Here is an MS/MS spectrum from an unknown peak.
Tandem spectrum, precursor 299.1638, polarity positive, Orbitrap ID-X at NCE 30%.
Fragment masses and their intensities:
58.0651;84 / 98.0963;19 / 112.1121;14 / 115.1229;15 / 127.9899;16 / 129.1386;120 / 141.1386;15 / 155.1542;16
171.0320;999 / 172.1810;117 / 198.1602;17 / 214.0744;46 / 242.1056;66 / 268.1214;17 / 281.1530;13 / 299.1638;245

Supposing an [M+H]+ ion, M works out to 299.1638 - 1.0073 = 298.1565 Da.
Q: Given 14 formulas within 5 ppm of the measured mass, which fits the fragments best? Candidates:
C9H20F2N6O3 +0.1 ppm, 27%
C11H26N2O5S +0.9 ppm, 90%
C14H23ClN4O +1.6 ppm, 100%
C13H23N4O2P +2.2 ppm, 100%
C12H22N6OS -3.5 ppm, 27%
C14H23ClN4O and C13H23N4O2P tie on the fragments. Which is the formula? C14H23ClN4O (+1.6 ppm, RDBE 5).
Identify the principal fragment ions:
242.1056 C11H17ClN3O+, loss of C3H7N
214.0744 C9H13ClN3O+, loss of C5H11N
172.1810 C9H22N3+, loss of C5H2ClNO
171.0320 C7H8ClN2O+, loss of C7H16N2
129.1386 C7H17N2+, loss of C7H7ClN2O
58.0651 C3H8N+, loss of C11H16ClN3O
Structural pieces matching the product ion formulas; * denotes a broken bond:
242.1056 *N(CCNC(=O)c1cc(Cl)c[nH]1)CC(*)(C)C
172.1810 *NCCN1CCN(C)C(C)(C)C1
171.0320 *CCNC(=O)c1cc(Cl)c[nH]1
129.1386 *N1CCN(C)C(C)(C)C1
Confirmed: CN1CCN(CCNC(=O)c2cc(Cl)c[nH]2)CC1(C)C (C14H23ClN4O).
